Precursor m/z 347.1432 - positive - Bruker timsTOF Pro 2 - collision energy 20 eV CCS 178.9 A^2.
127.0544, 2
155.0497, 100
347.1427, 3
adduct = [M+H]+
formula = C18H22N2O3S
groups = amide, sulfonamide, benzene ring, piperidine
smiles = CCS(=O)(=O)N1CCC(NC(=O)c2cccc3ccccc23)CC1
